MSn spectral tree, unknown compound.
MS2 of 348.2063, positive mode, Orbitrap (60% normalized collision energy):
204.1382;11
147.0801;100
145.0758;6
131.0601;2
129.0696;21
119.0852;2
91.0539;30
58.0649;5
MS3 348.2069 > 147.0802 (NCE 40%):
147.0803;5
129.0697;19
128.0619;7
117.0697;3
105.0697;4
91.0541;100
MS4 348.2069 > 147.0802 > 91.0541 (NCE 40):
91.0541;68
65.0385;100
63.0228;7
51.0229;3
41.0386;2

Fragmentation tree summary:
C22H26N3O+ -(C12H15N3)-> C10H11O+ -(C3H4O)-> C7H7+
Question: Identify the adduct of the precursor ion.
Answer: [M+H]+
Question: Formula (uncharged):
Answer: C22H25N3O
Question: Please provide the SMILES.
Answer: O=C(CCCc1ccccc1)NCCCn1ccnc1-c1ccccc1
